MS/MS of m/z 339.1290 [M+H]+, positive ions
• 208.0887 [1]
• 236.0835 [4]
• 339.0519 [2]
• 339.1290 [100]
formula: C17H23ClN2OS
precursor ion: C17H24ClN2OS+
groups: amide, tertiary amine, thioether, benzene ring, piperidine, aryl chloride
smiles: O=C(C1CCCN(Cc2ccccc2Cl)C1)N1CCSCC1
instrument: Orbitrap ID-X
collision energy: NCE 20%
